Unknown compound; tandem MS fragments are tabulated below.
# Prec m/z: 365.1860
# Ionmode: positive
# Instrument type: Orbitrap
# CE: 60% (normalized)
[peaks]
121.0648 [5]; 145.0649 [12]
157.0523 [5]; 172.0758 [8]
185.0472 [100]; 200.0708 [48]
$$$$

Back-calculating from [M+H]+, 365.1860 - 1.0073 yields a neutral mass of 364.1787 Da.
At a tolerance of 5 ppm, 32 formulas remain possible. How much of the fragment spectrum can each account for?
C22H24N2O3 +0.1 ppm, 100%
C13H26FN6O3P -0.2 ppm, 66%
C16H25N6O2P +2.9 ppm, 100%
C19H25FN2O4 -3.1 ppm, 100%
C15H21FN8O2 +4.3 ppm, 100%
Result: C22H24N2O3 (+0.1 ppm, RDBE 12). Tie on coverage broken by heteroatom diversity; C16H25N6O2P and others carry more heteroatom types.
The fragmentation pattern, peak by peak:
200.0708 C12H10NO2+, loss of C10H15NO
185.0472 C11H7NO2+, loss of C11H18NO
172.0758 C11H10NO+, loss of C11H15NO2
157.0523 C10H7NO+, loss of C12H18NO2
145.0649 C10H9O+, loss of C12H16N2O2
121.0648 C8H9O+, loss of C14H16N2O2
Portions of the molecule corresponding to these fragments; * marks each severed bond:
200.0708 *C(=O)C=Cc1c[nH]c2c(OC)cccc12
185.0472 *Oc1cccc2c(C=CC(*)=O)c[nH]c12
172.0758 *C=Cc1c[nH]c2c(OC)cccc12
157.0523 *C=Cc1c[nH]c2c(O*)cccc12
Answer: C22H24N2O3, CCOc1ccccc1CCNC(=O)C=Cc1c[nH]c2c(OC)cccc12
